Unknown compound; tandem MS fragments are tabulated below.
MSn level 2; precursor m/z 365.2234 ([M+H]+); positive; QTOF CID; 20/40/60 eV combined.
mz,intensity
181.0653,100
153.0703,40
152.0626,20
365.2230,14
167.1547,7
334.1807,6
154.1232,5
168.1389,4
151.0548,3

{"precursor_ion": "C23H29N2O2+", "fragments": "334.1807 C22H24NO2+; 181.0653 C13H9O+; 167.1547 C10H19N2+; 153.0703 C12H9+; 152.0626 C12H8+", "formula": "C23H28N2O2", "rdbe": "11", "name": "N-({1-[(methylcarbamoyl)methyl]cyclohexyl}methyl)-[1,1'-biphenyl]-2-carboxamide", "smiles": "CNC(=O)CC1(CNC(=O)c2ccccc2-c2ccccc2)CCCCC1"}
